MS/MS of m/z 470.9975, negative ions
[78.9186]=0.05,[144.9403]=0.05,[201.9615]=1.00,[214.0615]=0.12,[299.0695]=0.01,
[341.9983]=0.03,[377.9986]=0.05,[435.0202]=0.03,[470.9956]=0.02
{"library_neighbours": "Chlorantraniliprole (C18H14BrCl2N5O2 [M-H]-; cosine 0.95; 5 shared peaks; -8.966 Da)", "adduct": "[M-H]-", "formula": "C19H14BrClN6O2", "diagnostic_ions": "78.9186 = bromide", "smiles": "CNC(=O)c1cc(C#N)cc(C)c1NC(=O)c1cc(Br)nn1-c1ncccc1Cl", "name": "Cyantraniliprole", "instrument": "Orbitrap ID-X", "collision_energy": "NCE 20"}
